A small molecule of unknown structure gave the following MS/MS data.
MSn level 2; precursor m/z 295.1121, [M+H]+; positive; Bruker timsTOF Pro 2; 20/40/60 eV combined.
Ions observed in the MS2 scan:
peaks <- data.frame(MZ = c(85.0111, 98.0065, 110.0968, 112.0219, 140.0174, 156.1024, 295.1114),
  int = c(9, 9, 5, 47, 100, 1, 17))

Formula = C14H18N2O3S
Groups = carboxylic acid, amide, pyrrolidine, thiazole
Smiles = O=C(O)C1C2CCCC2CN1C(=O)CCc1cscn1
Name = 2-[3-(1,3-thiazol-4-yl)propanoyl]-octahydrocyclopenta[c]pyrrole-1-carboxylic acid
